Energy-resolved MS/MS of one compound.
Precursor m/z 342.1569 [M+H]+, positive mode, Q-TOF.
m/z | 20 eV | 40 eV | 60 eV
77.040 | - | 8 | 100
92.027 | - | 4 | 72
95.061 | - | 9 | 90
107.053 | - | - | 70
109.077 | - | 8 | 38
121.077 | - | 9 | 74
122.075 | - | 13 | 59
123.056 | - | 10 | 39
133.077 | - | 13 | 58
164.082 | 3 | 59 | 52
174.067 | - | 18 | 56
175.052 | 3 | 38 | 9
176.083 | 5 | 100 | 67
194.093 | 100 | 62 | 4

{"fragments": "176.083 C9H10N3O+; 175.052 C9H7N2O2+; 174.067 C9H8N3O+; 164.082 C8H10N3O+; 133.077 C8H9N2+; 123.056 C6H7N2O+; 121.077 C7H9N2+; 109.077 C6H9N2+", "formula": "C17H19N5O3", "smiles": "COc1cccc(-c2noc(NC3CCOC3c3nccn3C)n2)c1"}
